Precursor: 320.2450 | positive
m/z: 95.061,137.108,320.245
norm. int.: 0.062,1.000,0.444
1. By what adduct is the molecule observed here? [M+H]+
2. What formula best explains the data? C17H29N5O
3. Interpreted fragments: 137.108 C8H13N2+, 95.061 C5H7N2+
4. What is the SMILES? Cc1nn(C(C)C)cc1CN1CCC(N2CCCNC2=O)CC1
5. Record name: 1-(1-{[3-methyl-1-(propan-2-yl)-1H-pyrazol-4-yl]methyl}piperidin-4-yl)-1,3-diazinan-2-one
6. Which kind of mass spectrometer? Bruker timsTOF Pro 2
7. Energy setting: 20 eV
8. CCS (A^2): 181.0
